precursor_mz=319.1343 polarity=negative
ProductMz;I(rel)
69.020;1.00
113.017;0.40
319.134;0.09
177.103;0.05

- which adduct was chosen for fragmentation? [M-H]-
- what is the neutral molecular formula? C14H20N6OS
- Best-matching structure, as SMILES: Cc1cnc(NC(=O)CC2(Cn3cnnn3)CCCCC2)s1
- Instrument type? Orbitrap ID-X
- Energy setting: NCE 30%
